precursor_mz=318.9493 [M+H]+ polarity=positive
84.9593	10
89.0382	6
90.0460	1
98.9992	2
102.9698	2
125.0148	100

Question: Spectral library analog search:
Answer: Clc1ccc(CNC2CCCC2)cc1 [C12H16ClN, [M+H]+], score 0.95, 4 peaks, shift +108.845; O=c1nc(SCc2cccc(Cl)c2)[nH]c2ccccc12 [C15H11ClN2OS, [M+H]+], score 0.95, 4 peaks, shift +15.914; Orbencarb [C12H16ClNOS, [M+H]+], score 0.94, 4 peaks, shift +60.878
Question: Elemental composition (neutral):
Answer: C10H8ClIN2
Question: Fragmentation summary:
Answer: 125.0148 C7H6Cl+, 89.0382 C7H5+
Question: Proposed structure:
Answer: Clc1ccccc1Cn1cc(I)cn1
Question: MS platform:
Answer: Orbitrap ID-X
Question: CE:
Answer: 60% (normalized)
